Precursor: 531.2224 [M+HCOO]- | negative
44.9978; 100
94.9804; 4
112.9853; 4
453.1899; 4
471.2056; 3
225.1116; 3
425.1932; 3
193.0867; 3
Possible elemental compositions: C20H39FN2O6S2 (+1.7 ppm), C27H34O8 (-2.4 ppm), C15H31F5N6O6 (+3.4 ppm); 118 CHNOPSFCl formulas within 5 ppm
Molecular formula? C27H34O8
Top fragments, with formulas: 453.1899 C26H29O7-, 225.1116 C12H17O4-, 44.9978 CHO2-
Can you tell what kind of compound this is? Prenol lipids / Triterpenoids
NPClassifier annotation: Terpenoids / Triterpenoids / Limonoids
Give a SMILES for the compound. C=C1C2CCC3(C)C(c4ccoc4)OC(=O)CC13OC1CC(=O)C(C)(C)C(C(O)C(=O)OC)C12C
Which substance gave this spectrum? Methyl 6-hydroxyangolensate
The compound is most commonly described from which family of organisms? Meliaceae
Instrument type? Orbitrap ID-X
Collision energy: NCE 20
